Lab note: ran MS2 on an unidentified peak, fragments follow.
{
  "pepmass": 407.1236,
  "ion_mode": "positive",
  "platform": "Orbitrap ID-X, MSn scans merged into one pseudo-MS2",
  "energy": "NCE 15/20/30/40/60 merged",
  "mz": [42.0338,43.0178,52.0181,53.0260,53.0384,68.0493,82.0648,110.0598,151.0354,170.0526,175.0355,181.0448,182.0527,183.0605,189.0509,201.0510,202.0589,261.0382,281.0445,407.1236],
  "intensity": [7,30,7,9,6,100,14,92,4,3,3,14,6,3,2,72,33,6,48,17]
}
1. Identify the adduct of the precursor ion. [M+H]+
2. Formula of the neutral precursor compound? C20H20F2N2O3S
3. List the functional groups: sulfone; secondary amine; benzene ring; aryl fluoride
4. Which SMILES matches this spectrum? Cc1noc(C)c1CNC(c1cccc(S(C)(=O)=O)c1)c1cc(F)ccc1F
